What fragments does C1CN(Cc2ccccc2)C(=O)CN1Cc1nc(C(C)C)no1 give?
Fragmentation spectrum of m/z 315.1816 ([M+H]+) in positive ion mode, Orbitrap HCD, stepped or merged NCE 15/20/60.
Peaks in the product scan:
	70.0648   24 [C4H8N+]
	72.0804   135 [C4H10N+]
	91.0539   324 [C7H7+]
	105.0695   76 [C8H9+]
	132.0804   247 [C9H10N+]
	146.0960   35 [C10H12N+]
	160.0991   45 [C10H12N2+]
	175.1228   219 [C11H15N2+]
	203.1179   1000 [C12H15N2O+]
	315.1818   43 [C17H23N4O2+]
